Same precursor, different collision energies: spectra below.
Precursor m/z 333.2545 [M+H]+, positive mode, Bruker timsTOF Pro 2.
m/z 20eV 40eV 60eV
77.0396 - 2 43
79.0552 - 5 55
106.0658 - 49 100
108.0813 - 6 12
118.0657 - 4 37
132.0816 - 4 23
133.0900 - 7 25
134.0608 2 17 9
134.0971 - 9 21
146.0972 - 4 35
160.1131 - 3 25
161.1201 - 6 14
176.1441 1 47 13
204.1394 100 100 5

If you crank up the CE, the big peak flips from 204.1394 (C13H18NO+) to 106.0658 (C7H8N+).
formula	C20H32N2O2
smiles	Cc1c(NC(C)C(C)C)cccc1C(=O)NC(C)C1CCCOC1
name	2-methyl-3-[(3-methylbutan-2-yl)amino]-N-[1-(oxan-3-yl)ethyl]benzamide
